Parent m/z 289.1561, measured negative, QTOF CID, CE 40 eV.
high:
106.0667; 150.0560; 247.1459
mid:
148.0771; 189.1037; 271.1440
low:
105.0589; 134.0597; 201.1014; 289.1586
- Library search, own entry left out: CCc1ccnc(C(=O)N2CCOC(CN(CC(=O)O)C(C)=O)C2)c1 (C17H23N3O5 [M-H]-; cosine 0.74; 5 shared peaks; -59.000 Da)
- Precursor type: [M-H]-
- Possible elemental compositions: C16H22N2O3 (+1.2 ppm), C9H22N8OS (-1.2 ppm), C11H23ClN6O (+4.1 ppm), C9H19FN8O2 (+6.5 ppm); 14 CHNOPSFCl formulas within 10 ppm
- Write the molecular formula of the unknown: C16H22N2O3
- Determine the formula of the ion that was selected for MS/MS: C16H21N2O3-
- Assigned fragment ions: 271.1440 C16H19N2O2-, 247.1459 C14H19N2O2-, 189.1037 C11H13N2O-, 148.0771 C9H10NO-, 106.0667 C7H8N-
- Please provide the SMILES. CC(=O)Nc1cc(C(=O)N2CC(C)OC(C)C2)ccc1C
- What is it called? N-[5-(2,6-dimethylmorpholine-4-carbonyl)-2-methylphenyl]acetamide
